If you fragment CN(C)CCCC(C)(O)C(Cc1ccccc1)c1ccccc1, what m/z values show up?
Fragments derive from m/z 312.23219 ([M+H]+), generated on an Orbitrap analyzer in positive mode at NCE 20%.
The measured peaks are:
| m/z | rel. int. |
|---|---|
| 58.06464 | 2 |
| 91.05366 | 3 |
| 105.06915 | 7 |
| 131.08470 | 7 |
| 167.08472 | 3 |
| 171.11603 | 3 |
| 181.10046 | 4 |
| 207.11597 | 2 |
| 294.22107 | 100 |
| 312.23160 | 37 |
